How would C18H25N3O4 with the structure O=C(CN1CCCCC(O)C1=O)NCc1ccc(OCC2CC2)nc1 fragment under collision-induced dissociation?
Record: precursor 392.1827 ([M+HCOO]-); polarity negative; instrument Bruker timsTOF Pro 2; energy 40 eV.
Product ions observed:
(107.037 9) (121.041 5)(C6H5N2O-) (148.077 12)(C9H10NO-) (234.125 28)(C12H16N3O2-) (290.188 8)(C16H24N3O2-)
(300.171 81)(C17H22N3O2-) (316.166 64)(C17H22N3O3-) (318.183 100)(C17H24N3O3-) (346.176 5)(C18H24N3O4-)
